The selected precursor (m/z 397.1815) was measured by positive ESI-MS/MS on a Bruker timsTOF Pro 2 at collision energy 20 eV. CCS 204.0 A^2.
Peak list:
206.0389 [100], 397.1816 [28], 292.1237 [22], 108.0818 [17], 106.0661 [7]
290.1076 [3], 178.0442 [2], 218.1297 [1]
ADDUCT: [M+H]+
CANDIDATE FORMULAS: C17H33O6PS (+1.7 ppm), C20H24N6OS (+2.5 ppm), C11H23F2N10O2P (+7.9 ppm); 105 CHNOPSFCl formulas within 10 ppm
FORMULA: C20H24N6OS
FRAGMENTS: 292.1237 C13H18N5OS+, 206.0389 C9H8N3OS+, 108.0818 C7H10N+, 106.0661 C7H8N+
SMILES: c1c(-c2nc(C)c(C(=O)N3CCN(C(C)c4cccnc4)CC3)s2)cnn1C
